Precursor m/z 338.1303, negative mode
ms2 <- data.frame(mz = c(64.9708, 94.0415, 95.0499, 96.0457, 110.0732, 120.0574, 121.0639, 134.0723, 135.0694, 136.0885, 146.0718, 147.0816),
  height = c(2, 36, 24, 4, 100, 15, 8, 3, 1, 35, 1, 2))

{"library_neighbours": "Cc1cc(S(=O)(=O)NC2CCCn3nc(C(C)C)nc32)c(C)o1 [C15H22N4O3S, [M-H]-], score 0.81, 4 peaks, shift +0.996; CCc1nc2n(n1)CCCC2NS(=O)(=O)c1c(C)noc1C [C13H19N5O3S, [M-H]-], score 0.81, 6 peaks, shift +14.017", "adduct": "[M-H]-", "candidate_formulas": "C15H27Cl2NO3 (+2.3 ppm), C14H27ClNO4P (+2.8 ppm), C14H21N5O3S (+3.1 ppm), C15H14FN9 (+5.8 ppm); 49 CHNOPSFCl formulas within 10 ppm", "formula": "C14H21N5O3S", "fragments": "136.0885 C7H10N3-; 110.0732 C5H8N3-; 94.0415 C4H4N3-", "smiles": "Cc1noc(C)c1S(=O)(=O)NC1CCCn2nc(C(C)C)nc21", "instrument": "Bruker timsTOF Pro 2", "collision_energy": "60 eV", "ccs": "176.7"}
